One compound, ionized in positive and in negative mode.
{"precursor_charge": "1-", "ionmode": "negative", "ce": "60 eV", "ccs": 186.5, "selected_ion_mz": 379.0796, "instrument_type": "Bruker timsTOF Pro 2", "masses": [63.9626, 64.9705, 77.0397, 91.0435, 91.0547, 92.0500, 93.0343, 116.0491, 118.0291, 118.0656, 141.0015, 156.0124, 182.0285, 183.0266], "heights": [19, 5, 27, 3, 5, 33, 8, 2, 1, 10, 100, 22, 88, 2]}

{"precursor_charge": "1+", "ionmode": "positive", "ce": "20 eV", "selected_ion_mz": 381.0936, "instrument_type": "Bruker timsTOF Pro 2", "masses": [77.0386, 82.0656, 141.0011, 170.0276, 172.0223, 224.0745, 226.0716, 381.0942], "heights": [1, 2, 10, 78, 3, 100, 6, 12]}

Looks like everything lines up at 380.0869 from 379.0796 as [M-H]-, 380.0863 from 381.0936 as [M+H]+ neutral.
Molecular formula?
C17H20N2O4S2
Peak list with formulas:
from the [M-H]- precursor, 182.0285 C8H8NO2S-; 156.0124 C6H6NO2S-; 141.0015 C6H5O2S-; 77.0397 C6H5-; 63.9626 O2S-
Molecular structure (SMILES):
O=S(=O)(NC1CCN(S(=O)(=O)c2ccccc2)CC1)c1ccccc1
